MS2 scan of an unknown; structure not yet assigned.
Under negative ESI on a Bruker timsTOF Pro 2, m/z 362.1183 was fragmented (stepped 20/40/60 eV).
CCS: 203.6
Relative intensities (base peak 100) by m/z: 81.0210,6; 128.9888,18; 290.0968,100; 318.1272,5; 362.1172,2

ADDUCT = [M-H]-
NEUTRAL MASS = 363.1253
FRAGMENTS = 318.1272 C16H20N3O2S-; 290.0968 C14H16N3O2S-; 128.9888 C4H3NO2S-
NEUTRAL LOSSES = CO2 (carbon dioxide) to 318.1272
FORMULA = C17H21N3O4S
RDBE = 9
GROUPS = carboxylic acid, aniline nitrogen, sulfonamide, benzene ring, piperazine
SMILES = CCn1cc(S(=O)(=O)N2CCN(c3ccccc3)CC2)cc1C(=O)O
NAME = 1-ethyl-4-[(4-phenylpiperazin-1-yl)sulfonyl]-1H-pyrrole-2-carboxylic acid
